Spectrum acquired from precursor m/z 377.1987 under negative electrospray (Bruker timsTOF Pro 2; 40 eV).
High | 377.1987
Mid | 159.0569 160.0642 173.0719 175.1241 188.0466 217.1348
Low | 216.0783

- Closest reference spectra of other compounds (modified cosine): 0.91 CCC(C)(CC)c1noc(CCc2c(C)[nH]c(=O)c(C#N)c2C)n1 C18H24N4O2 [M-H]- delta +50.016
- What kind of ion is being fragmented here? [M-H]-
- What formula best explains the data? C22H26N4O2
- Major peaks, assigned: 217.1348 C13H17N2O-; 160.0642 C9H8N2O-; 159.0569 C9H7N2O-
- Report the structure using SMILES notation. Cc1[nH]c(=O)c(C#N)c(C)c1CCc1nc(C23CC4CC(CC(C4)C2)C3)no1
- Name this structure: 5-{2-[3-(adamantan-1-yl)-1,2,4-oxadiazol-5-yl]ethyl}-4,6-dimethyl-2-oxo-1,2-dihydropyridine-3-carbonitrile
